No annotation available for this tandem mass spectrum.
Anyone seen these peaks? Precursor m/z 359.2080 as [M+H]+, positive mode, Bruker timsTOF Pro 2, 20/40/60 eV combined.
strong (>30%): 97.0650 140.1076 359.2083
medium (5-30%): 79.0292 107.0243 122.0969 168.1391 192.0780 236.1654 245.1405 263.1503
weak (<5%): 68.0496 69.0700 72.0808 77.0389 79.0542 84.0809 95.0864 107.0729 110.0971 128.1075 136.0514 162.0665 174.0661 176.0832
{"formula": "C19H26N4O3", "groups": "amide, morpholine", "smiles": "CC1(C)CN(C(=O)C2CC2(C)C)CC2(CN(C(=O)c3cnccn3)C2)O1"}
